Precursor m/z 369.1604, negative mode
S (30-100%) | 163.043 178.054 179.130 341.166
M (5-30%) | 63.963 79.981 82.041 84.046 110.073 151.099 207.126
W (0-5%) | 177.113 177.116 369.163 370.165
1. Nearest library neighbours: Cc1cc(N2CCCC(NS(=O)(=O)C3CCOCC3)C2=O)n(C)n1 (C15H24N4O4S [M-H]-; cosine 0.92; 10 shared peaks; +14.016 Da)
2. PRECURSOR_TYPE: [M-H]-
3. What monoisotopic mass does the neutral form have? 370.1675
4. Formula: C16H26N4O4S
5. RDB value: 6
6. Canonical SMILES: CCn1nccc1N1CCCC(NS(=O)(=O)CCC2CCCO2)C1=O
7. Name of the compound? N-[1-(1-ethyl-1H-pyrazol-5-yl)-2-oxopiperidin-3-yl]-2-(oxolan-2-yl)ethane-1-sulfonamide
8. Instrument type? Bruker timsTOF Pro 2
9. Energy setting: 40 eV
10. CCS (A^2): 186.6
